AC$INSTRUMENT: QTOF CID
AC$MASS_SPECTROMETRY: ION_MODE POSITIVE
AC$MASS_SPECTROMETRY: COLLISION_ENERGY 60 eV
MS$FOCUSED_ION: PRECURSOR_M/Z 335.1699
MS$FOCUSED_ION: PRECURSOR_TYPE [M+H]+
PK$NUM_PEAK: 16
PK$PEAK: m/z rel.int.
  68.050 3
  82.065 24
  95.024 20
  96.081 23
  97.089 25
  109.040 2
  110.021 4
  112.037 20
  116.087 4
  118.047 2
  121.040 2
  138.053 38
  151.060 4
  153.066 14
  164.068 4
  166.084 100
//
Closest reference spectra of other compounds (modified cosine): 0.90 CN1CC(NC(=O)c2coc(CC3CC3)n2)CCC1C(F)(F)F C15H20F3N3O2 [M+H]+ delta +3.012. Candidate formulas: C13H26ClF3N2O2 (-2.6 ppm), C14H21F3N4O2 (+2.9 ppm), C14H24F2N4OS (-3.8 ppm), C12H26N6OS2 (+5.0 ppm), C9H24F2N6O3S (+8.3 ppm); 36 CHNOPSFCl formulas within 10 ppm. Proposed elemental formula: C14H21F3N4O2. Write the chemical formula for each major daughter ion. 166.084 C7H11F3N+; 138.053 C5H7F3N+; 97.089 C6H11N+. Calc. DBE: 5. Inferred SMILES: C(Cn1ccc(C(=O)NC2CCC(C(F)(F)F)N(C)C2)n1)OC.
